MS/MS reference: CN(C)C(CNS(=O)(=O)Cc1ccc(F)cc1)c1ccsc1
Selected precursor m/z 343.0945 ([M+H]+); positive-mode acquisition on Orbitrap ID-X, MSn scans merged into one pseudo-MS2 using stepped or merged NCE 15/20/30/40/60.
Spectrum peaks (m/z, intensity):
big peaks [over 30%] | 109.045,234.075,343.094
mid-size peaks [5 to 30%] | 46.065,57.013,83.029,205.048
small peaks [up to 5%] | 59.029,63.023,298.037
